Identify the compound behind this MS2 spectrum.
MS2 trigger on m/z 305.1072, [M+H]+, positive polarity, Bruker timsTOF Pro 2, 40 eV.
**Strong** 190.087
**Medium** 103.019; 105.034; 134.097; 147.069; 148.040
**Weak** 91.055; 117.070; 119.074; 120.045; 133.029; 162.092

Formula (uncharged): C14H16N4O2S
Putative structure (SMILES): Cc1nsc(NC(=O)c2ccc(C(=O)NC(C)C)cc2)n1
Identify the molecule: N1-(3-methyl-1,2,4-thiadiazol-5-yl)-N4-(propan-2-yl)benzene-1,4-dicarboxamide
